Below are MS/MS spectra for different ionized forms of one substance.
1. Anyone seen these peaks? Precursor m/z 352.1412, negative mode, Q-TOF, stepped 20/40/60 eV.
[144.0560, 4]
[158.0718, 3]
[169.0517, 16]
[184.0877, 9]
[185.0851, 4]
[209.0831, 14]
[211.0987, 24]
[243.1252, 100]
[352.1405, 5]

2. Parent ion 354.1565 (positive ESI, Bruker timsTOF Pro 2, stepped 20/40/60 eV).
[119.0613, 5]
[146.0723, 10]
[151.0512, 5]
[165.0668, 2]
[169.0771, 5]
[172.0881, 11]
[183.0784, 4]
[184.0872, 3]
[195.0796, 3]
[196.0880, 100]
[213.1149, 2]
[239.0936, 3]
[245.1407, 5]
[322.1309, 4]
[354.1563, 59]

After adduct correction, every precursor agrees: 353.1485 from 352.1412 as [M-H]-, 353.1492 from 354.1565 as [M+H]+.
- What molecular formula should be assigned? C18H19N5O3
- MS2 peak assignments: from the [M-H]- precursor, 243.1252 C13H15N4O-; 211.0987 C12H11N4-; 209.0831 C12H9N4-; 184.0877 C11H10N3-; 169.0517 C9H5N4-
- Please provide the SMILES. COC1CC(c2nc(-c3cccnc3)c[nH]2)N(C(=O)Cc2ccon2)C1
